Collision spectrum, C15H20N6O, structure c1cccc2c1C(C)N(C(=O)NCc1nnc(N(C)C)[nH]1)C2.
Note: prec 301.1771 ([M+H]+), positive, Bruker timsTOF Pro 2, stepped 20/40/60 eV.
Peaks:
71.062 : 5
91.055 : 18
115.055 : 40
117.071 : 94
125.083 : 68
134.097 : 38
168.089 : 100
301.179 : 16
